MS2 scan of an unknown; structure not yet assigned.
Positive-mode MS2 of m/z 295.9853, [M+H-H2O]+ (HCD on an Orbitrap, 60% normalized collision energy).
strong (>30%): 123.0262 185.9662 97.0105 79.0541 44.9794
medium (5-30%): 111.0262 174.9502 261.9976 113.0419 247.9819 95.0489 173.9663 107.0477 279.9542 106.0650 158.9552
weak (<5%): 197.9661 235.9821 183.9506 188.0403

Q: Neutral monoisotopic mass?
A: 312.9884
Q: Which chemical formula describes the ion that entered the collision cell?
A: C11H11BrN3S+
Q: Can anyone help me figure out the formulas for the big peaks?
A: 279.9542 C10H7BrN3S+, 185.9662 C5H5BrN3+, 173.9663 C4H5BrN3+, 123.0262 C7H7S+, 113.0419 C6H9S+, 111.0262 C6H7S+, 107.0477 C5H5N3+, 97.0105 C5H5S+
Q: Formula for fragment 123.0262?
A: C7H7S+
Q: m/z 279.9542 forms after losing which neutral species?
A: CH4
Q: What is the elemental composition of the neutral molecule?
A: C11H12BrN3OS
Q: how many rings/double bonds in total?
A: 7
Q: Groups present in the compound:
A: alcohol; aniline nitrogen; thiophene; pyrimidine; aryl bromide
Q: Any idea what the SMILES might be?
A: Cc1ccsc1C(O)CNc1ncc(Br)cn1
